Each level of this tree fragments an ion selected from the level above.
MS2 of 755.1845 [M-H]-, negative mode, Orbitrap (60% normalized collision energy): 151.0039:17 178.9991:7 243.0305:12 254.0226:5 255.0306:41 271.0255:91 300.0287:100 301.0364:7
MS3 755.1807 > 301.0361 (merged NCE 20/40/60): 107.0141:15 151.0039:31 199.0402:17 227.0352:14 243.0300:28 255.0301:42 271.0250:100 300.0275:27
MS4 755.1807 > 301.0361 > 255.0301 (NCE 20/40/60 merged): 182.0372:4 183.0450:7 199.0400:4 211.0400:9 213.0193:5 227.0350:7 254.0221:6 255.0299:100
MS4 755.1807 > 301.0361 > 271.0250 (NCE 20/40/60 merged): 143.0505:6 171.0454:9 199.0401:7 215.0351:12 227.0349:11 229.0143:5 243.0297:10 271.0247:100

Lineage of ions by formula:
C36H35O18- -(C21H26O11)-> C15H9O7- -(CH2O2)-> C14H7O5-
C36H35O18- -(C21H26O11)-> C15H9O7- -(CH2O)-> C14H7O6-
{"formula": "C36H36O18", "np_class": "Shikimates and Phenylpropanoids; Flavonoids", "name": "Quercetin 3-O-[2''-O-(6'''-O-p-coumaroyl)-b-D-glucopyranosyl]-a-L-rhamnopyranoside", "smiles": "CC1OC(Oc2c(-c3ccc(O)c(O)c3)oc3cc(O)cc(O)c3c2=O)C(OC2OC(COC(=O)C=Cc3ccc(O)cc3)C(O)C(O)C2O)C(O)C1O"}
